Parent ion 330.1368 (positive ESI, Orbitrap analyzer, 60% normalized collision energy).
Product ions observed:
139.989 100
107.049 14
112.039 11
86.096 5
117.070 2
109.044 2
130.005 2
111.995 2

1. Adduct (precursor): [M+H]+
2. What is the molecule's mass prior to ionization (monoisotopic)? 329.1295
3. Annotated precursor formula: C18H21ClN3O+
4. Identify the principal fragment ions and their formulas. 139.989 C6H3ClNO+; 86.096 C5H12N+
5. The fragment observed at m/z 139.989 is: C6H3ClNO+
6. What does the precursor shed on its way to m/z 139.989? C12H18N2
7. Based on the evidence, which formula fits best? C18H20ClN3O
8. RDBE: 10
9. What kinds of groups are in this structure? amide; tertiary amine; benzene ring; pyridine; piperidine; aryl chloride
10. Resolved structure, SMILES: O=C(Nc1ccc(CN2CCCCC2)cc1)c1cccnc1Cl
11. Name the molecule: 2-chloro-N-[4-(1-piperidinylmethyl)phenyl]nicotinamide
